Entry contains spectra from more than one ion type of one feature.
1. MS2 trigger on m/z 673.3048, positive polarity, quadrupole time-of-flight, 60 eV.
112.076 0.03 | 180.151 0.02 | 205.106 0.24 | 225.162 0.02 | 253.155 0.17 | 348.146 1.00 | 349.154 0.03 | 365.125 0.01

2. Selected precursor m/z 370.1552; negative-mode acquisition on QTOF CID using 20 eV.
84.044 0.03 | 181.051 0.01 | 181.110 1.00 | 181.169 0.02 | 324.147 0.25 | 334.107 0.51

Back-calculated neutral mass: 325.1578 from 673.3048 as [2M+Na]+, 325.1570 from 370.1552 as [M+HCOO]-.
Question: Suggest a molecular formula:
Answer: C14H23N5O2S
Question: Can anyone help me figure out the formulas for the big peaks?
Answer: from the [M+HCOO]- precursor, 324.147 C14H22N5O2S-, 181.110 C8H13N4O-
Question: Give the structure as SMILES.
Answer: CCn1cnnc1C1CN(C(=O)NCC2CCCS2)CCO1
